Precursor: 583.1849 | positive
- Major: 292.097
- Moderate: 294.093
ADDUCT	[2M+H]+
FORMULA	C13H14ClN5O
PRECURSOR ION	C26H29Cl2N10O2+
RDBE	9
INSTRUMENT	Bruker timsTOF Pro 2
COLLISION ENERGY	20 eV
CCS	215.9
